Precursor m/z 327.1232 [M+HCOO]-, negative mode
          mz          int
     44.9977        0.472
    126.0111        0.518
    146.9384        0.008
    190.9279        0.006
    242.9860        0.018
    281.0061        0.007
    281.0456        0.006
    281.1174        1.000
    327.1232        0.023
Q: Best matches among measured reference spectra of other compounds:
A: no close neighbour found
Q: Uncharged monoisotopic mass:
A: 282.1247
Q: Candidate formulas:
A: C10H22N2O5S (+0.2 ppm), C13H19ClN4O (+0.9 ppm), C18H18O3 (-2.1 ppm), C13H27ClS2 (+2.6 ppm); 13 CHNOPSFCl formulas within 5 ppm
Q: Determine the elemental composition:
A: C13H19ClN4O
Q: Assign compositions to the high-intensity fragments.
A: 281.1174 C13H18ClN4O-, 126.0111 C6H5ClN-
Q: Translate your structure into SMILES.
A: O=C(NCCN1CCNCC1)Nc1ccc(Cl)cc1
Q: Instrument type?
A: Orbitrap ID-X
Q: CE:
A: NCE 15/20/60 merged
